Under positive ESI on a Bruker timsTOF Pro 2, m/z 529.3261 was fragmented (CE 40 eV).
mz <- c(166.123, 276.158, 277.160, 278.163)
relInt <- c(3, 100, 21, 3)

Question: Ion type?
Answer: [2M+Na]+
Question: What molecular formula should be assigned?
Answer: C14H23NO3
Question: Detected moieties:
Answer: amide; morpholine
Question: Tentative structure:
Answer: O=C(C1CCCCO1)N1CCOCC1C1CCC1
